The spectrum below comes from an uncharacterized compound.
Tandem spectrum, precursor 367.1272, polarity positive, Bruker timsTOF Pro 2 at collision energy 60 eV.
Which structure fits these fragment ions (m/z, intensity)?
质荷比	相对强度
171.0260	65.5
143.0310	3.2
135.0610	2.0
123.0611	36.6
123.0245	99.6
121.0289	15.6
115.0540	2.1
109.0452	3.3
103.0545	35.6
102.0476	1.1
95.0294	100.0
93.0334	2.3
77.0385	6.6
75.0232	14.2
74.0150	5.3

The [M+H]+ assignment implies a neutral mass of 367.1272 - 1.0073 = 366.1199 Da.
formula_candidates=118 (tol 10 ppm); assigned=C18H17F3N2O3; error=+2.2 ppm; rdbe=10
MS2 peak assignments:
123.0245 C7H4FO+, loss of C11H14F2N2O2
121.0289 C7H5O2+, loss of C11H13F3N2O
103.0545 C8H7+, loss of C10H11F3N2O3
95.0294 C6H4F+, loss of C12H14F2N2O3
77.0385 C6H5+, loss of C12H13F3N2O3; phenyl
75.0232 C6H3+, loss of C12H15F3N2O3
74.0150 C6H2+, loss of C12H16F3N2O3
The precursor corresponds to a C18H17F3N2O3 species with structure O=C(CNC(=O)c1ccccc1OC(F)F)NCCc1ccccc1F.
